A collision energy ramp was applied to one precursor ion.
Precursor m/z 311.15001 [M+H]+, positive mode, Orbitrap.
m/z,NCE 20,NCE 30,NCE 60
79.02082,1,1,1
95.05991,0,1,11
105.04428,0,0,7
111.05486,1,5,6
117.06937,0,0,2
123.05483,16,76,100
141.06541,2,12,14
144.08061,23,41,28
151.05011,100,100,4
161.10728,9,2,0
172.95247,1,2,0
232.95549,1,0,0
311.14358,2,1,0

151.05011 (C7H7N2O2+) rules the low-energy spectrum, and 123.05483 (C6H7N2O+) rules the high-energy one.
1. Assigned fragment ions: 151.05011 C7H7N2O2+, 144.08061 C10H10N+, 123.05483 C6H7N2O+, 95.05991 C5H7N2+
2. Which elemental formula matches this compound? C17H18N4O2
3. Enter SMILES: Cc1ccc(=O)n(CC(=O)NCCc2c[nH]c3ccccc23)n1
